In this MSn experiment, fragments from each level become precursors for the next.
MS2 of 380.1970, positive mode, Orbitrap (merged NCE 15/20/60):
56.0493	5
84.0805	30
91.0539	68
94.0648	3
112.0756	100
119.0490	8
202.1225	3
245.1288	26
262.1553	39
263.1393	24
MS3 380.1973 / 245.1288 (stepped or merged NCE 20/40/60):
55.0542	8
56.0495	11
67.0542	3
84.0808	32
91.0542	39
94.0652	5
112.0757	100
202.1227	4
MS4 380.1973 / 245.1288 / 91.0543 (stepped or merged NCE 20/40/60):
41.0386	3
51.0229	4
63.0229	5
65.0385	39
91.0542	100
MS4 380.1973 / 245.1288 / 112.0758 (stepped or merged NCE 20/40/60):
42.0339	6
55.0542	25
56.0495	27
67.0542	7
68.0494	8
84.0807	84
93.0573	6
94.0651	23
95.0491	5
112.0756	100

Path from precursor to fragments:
C22H26N3O3+, minus C8H9NO gives C14H17N2O2+, minus C7H10N2O2 gives C7H7+
C22H26N3O3+, minus C8H9NO gives C14H17N2O2+, minus C8H7NO gives C6H10NO+
{"adduct": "[M+H]+", "formula": "C22H25N3O3", "name": "N4-benzyl-N1-(2,3-dihydro-1-benzofuran-3-yl)piperidine-1,4-dicarboxamide", "smiles": "O=C(NCc1ccccc1)C1CCN(C(=O)NC2COc3ccccc32)CC1"}
